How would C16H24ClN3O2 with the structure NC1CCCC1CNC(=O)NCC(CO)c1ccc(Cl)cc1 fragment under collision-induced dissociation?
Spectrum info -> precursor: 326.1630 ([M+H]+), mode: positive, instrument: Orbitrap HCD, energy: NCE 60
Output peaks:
56.049 140
79.054 68
81.069 459
96.080 31
98.096 200
125.015 999
141.102 163
151.030 55
